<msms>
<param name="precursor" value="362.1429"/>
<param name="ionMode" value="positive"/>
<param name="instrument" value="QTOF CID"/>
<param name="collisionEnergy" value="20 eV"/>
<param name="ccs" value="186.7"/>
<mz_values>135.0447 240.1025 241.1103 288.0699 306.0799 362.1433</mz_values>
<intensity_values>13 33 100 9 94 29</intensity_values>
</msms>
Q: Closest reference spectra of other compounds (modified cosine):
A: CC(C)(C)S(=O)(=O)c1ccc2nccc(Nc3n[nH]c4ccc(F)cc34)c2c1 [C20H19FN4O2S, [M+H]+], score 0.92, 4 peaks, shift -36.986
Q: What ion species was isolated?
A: [M+H]+
Q: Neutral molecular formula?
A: C19H23NO4S
Q: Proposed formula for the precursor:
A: C19H24NO4S+
Q: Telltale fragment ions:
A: 135.0447 = methylenedioxybenzyl or methoxybenzoyl
Q: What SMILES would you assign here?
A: COc1ccccc1C(=O)Nc1cccc(CS(=O)(=O)C(C)(C)C)c1
